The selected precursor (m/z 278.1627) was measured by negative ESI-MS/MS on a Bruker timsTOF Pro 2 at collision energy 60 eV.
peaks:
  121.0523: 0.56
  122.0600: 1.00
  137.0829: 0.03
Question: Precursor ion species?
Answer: [M-H]-
Question: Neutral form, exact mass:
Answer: 279.1695
Question: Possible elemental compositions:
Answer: C13H21N5O2 (+1.6 ppm), C10H22FN5O3 (-2.5 ppm), C8H22ClN9 (+4.7 ppm), C12H26ClN3O2 (-4.9 ppm); 7 CHNOPSFCl formulas within 10 ppm
Question: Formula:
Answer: C13H21N5O2
Question: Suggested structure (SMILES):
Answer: COCC1(NC(=O)Nc2cnc(N(C)C)nc2)CCC1
